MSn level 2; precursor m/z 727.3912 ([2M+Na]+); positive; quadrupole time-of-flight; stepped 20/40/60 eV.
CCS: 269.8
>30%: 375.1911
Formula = C19H24N6O
